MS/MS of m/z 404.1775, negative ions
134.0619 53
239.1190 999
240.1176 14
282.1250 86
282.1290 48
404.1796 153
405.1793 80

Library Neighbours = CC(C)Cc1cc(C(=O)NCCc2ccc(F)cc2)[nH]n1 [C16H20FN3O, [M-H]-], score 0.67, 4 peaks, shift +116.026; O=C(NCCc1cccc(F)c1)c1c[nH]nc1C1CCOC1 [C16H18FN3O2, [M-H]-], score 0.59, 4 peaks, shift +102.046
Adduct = [M-H]-
Formula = C24H24FN3O2
Fragments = 282.1250 C16H16N3O2-; 239.1190 C15H15N2O-
Smiles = c1cc(CCNC(=O)N(Cc2ccccc2)Cc2cccc(C(N)=O)c2)ccc1F
Instrument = Bruker timsTOF Pro 2
Collision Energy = 20 eV
Ccs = 199.6
